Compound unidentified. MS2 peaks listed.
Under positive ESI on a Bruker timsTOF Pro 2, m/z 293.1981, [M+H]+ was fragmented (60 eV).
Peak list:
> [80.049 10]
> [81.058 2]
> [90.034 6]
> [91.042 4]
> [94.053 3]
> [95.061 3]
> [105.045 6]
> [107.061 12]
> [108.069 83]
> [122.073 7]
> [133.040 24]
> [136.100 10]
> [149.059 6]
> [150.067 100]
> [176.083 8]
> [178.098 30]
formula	C15H24N4O2
smiles	CCNc1cc(CNC(=O)N2CCC(CO)CC2)ccn1
